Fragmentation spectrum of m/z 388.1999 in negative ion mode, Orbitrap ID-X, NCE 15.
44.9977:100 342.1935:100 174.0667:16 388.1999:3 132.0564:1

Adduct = [M+HCOO]-
Formula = C18H25N5O2
Precursor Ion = C19H26N5O4-
Fragments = 342.1935 C18H24N5O2-, 174.0667 C9H8N3O-
Rdbe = 9
Groups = tertiary amine, urea, benzene ring, piperidine
Smiles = Cc1nc(-c2cccc(NC(=O)NCCC3CCN(C)CC3)c2)no1
